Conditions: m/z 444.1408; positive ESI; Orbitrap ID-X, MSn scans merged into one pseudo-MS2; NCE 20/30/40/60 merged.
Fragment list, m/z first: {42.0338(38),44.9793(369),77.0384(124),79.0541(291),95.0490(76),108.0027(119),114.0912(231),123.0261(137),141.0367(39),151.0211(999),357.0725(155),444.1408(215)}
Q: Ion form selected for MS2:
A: [M+H]+
Q: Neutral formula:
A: C22H25N3O3S2
Q: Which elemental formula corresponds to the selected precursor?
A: C22H26N3O3S2+
Q: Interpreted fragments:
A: 357.0725 C18H17N2O2S2+; 151.0211 C8H7OS+; 114.0912 C6H12NO+; 79.0541 C6H7+; 44.9793 CHS+
Q: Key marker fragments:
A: 77.0384 = phenyl
Q: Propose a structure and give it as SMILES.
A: S(C)c1ccc(C(=O)N(CCN2CCOCC2)c2nc3cc(OC)ccc3s2)cc1
